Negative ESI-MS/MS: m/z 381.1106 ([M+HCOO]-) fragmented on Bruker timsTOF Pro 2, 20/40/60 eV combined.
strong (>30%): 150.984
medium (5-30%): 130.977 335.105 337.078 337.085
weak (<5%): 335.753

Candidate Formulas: C22H15F3 (-0.6 ppm), C14H19F3N2O2S (+1.4 ppm), C12H21F4O4P (+3.1 ppm), C24H16O2 (-7.8 ppm); 80 CHNOPSFCl formulas within 10 ppm
Formula: C14H19F3N2O2S
Precursor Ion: C15H20F3N2O4S-
Fragments: 335.105 C14H18F3N2O2S-; 150.984 C5H2F3S-; 130.977 C5HF2S-
Rdbe: 5
Smiles: CCC1CN(CCNC(=O)c2cscc2C(F)(F)F)CCO1
